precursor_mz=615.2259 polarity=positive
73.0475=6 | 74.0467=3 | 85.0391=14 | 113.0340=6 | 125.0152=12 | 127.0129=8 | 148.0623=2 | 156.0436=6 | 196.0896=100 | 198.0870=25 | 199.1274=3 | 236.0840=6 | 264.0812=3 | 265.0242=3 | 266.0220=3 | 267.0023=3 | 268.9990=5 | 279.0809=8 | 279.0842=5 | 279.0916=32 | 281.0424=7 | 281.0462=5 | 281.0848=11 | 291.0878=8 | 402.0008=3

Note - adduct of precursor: [2M+H]+. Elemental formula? C15H18ClN3O2. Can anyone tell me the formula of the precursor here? C30H37Cl2N6O4+. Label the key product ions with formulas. 196.0896 C11H15ClN+; 125.0152 C7H6Cl+; 85.0391 C3H5N2O+. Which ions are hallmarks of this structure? 125.0152 = chlorobenzyl. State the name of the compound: 4-{2-[(2-chlorophenyl)methyl]pyrrolidine-1-carbonyl}imidazolidin-2-one. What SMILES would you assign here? O=C1NCC(C(=O)N2CCCC2Cc2ccccc2Cl)N1. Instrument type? Bruker timsTOF Pro 2. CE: 60 eV. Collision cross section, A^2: 229.2.
